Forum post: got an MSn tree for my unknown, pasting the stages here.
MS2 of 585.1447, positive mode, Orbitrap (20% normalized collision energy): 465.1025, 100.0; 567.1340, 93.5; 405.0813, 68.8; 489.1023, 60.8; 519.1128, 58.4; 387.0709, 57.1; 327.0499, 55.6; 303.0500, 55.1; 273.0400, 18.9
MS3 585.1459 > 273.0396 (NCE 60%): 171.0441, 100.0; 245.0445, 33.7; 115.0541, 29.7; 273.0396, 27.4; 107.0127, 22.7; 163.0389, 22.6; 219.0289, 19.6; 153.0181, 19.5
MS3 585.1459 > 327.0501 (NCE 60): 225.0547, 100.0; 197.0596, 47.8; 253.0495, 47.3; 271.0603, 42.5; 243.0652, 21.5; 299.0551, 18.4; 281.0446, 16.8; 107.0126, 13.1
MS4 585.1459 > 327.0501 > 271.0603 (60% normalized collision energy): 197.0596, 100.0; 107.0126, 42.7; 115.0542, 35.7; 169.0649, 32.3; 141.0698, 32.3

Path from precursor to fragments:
C25H29O16+ -(C11H20O10)-> C14H9O6+
C25H29O16+ -(C8H18O9)-> C17H11O7+ -(C2O2)-> C15H11O5+
Which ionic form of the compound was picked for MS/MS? [M+H]+
What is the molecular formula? C25H28O16
What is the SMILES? O=c1c2cc(OC3OC(CO)C(O)C(O)C3O)c(O)cc2oc2cc(O)c(C3OC(CO)C(O)C(O)C3O)c(O)c12
Can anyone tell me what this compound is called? Neomangiferin
Dominant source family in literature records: Gentianaceae
